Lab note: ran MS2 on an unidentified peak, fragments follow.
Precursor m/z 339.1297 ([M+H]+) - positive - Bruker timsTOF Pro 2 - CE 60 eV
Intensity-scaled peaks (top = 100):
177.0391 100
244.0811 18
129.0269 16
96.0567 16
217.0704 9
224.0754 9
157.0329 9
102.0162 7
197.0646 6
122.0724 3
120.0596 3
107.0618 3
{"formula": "C13H13F3N8", "smiles": "Cc1cc(N2CCn3c(C)nnc3C2)n2nc(C(F)(F)F)nc2n1"}
